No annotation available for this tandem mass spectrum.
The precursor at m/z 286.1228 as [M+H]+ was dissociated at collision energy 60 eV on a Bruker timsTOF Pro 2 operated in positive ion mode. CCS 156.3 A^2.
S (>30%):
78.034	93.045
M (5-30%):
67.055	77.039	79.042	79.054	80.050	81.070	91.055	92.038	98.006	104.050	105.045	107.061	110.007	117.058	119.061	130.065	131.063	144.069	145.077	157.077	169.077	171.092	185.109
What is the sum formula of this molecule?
C12H19N3O3S
Annotated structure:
CC1(O)CCCN(c2ncccc2S(N)(=O)=O)CC1
Common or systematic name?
2-(4-hydroxy-4-methylazepan-1-yl)pyridine-3-sulfonamide
